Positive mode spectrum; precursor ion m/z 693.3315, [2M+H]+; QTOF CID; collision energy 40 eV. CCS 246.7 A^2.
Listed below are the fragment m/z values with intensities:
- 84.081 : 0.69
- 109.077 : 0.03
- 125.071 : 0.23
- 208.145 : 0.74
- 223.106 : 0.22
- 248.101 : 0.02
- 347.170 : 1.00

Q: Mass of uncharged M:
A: 346.1617
Q: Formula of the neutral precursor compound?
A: C15H21F3N4O2
Q: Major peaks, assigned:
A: 223.106 C9H14F3N2O+, 125.071 C6H9N2O+, 84.081 C5H10N+
Q: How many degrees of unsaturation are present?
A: 6
Q: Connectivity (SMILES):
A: O=C(CNCC(F)(F)F)N1CCCCC1c1nnc(C2CCC2)o1
Q: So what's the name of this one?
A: 1-[2-(5-cyclobutyl-1,3,4-oxadiazol-2-yl)piperidin-1-yl]-2-[(2,2,2-trifluoroethyl)amino]ethan-1-one
